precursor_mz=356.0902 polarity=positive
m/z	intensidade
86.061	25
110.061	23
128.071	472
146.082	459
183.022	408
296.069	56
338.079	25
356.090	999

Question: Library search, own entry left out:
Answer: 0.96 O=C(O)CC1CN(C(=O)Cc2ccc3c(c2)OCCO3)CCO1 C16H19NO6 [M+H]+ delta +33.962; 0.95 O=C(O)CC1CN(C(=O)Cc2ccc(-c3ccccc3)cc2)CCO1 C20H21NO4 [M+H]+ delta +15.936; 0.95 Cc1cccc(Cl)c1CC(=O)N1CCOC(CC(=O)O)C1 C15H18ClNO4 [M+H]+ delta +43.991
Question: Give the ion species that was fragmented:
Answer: [M+H]+
Question: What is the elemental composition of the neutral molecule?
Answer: C16H18ClNO6
Question: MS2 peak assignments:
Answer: 183.022 C9H8ClO2+; 146.082 C6H12NO3+; 128.071 C6H10NO2+
Question: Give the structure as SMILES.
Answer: O=C(O)CC1CN(C(=O)Cc2cc(Cl)c3c(c2)OCCO3)CCO1
Question: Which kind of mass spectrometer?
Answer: Bruker timsTOF Pro 2
Question: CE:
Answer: 20 eV
Question: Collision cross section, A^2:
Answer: 183.6
